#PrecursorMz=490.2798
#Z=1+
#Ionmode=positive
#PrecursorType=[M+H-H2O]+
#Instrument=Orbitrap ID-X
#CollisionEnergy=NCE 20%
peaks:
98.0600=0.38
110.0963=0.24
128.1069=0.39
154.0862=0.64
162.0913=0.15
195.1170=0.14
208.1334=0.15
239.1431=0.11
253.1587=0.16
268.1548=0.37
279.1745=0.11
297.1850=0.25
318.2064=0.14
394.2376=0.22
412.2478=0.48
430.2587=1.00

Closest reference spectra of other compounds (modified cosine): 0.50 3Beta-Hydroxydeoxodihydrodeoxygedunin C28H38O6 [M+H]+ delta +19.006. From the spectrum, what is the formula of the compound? C27H41NO8. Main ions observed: 430.2587 C25H36NO5+, 412.2478 C25H34NO4+, 154.0862 C8H12NO2+, 128.1069 C7H14NO+, 98.0600 C5H8NO+. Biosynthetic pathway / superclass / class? Fatty acids / Fatty amides. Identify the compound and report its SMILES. CC(=O)OC(C)C=CC(=O)NC1CC(C)C(CC=C(C)C=CC2OC(C)(O)CC3(CO3)C2O)OC1C. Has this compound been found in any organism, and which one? Burkholderia thailandensis.
